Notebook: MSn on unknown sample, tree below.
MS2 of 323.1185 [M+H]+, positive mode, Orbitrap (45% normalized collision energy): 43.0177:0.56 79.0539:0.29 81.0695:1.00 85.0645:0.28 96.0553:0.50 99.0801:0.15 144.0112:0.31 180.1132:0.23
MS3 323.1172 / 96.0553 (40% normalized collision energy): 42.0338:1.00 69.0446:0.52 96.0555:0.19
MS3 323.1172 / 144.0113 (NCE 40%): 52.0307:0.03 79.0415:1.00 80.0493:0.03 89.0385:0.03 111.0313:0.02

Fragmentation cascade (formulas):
C14H19N4O3S+, minus C10H13NO3S gives C4H6N3+
C14H19N4O3S+, minus C9H13N3O gives C5H6NO2S+
formula	C14H18N4O3S
smiles	O=S(=O)(Nc1cnn(CC2CCCCO2)c1)c1cccnc1
